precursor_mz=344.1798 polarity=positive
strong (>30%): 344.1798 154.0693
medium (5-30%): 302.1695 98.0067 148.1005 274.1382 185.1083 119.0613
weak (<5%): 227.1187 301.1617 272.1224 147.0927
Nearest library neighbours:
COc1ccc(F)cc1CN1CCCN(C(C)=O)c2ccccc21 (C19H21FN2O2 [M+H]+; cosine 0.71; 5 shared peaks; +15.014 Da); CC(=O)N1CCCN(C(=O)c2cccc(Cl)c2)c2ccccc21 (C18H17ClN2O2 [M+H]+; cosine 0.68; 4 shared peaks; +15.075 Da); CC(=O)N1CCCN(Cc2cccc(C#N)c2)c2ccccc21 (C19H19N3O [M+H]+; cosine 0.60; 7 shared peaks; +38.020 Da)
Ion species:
[M+H]+
Possible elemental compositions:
C15H28ClF2NO3 (-0.2 ppm), C19H25N3OS (+2.0 ppm), C11H24ClF2N7O (+7.7 ppm), C12H30N3O4PS (+8.9 ppm); 42 CHNOPSFCl formulas within 10 ppm
Molecular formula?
C19H25N3OS
Enter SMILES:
CC(=O)N1CCCN(Cc2csc(C(C)(C)C)n2)c2ccccc21
MS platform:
Bruker timsTOF Pro 2
CE:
stepped 20/40/60 eV
CCS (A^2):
174.2
